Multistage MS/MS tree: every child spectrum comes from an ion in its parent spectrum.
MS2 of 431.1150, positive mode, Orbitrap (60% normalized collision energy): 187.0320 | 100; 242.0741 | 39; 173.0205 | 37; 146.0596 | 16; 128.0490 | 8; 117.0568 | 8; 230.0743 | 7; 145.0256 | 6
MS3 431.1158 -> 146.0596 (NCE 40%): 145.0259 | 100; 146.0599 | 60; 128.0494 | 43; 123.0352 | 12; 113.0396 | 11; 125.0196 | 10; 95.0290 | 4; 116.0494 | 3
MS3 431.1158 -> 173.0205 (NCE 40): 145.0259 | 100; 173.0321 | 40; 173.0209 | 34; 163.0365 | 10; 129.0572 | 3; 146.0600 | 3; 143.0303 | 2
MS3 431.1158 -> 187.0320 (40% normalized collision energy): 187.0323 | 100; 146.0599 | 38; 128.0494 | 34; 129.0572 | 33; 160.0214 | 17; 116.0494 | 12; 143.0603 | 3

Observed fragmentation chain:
C21H18F3N4OS+ -(C13H14N4S)-> C8H4F3O+
Adduct: [M+H]+
Formula: C21H17F3N4OS
Smiles: CCc1nn2c(CNC(=O)c3ccc(C(F)(F)F)cc3)c(-c3ccccc3)nc2s1
Name: N-({2-ETHYL-6-PHENYLIMIDAZO[2,1-B][1,3,4]THIADIAZOL-5-YL}METHYL)-4-(TRIFLUOROMETHYL)BENZAMIDE
